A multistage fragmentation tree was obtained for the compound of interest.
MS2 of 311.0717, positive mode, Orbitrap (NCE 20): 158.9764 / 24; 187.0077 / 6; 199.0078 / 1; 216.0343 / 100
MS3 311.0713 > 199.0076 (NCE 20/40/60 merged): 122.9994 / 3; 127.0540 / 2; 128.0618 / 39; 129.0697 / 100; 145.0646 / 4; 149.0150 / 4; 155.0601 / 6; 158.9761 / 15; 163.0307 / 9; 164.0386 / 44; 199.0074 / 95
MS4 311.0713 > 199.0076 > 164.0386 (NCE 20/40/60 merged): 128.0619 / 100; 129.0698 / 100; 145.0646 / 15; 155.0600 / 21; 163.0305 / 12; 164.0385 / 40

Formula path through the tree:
C15H17Cl2N2O+ -(C5H8N2O)-> C10H9Cl2+ -(Cl)-> C10H9Cl+
Precursor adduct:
[M+H]+
Which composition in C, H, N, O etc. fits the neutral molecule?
C15H16Cl2N2O
Structure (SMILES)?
CC(CNCc1ccc(Cl)c(Cl)c1)Oc1ccccn1
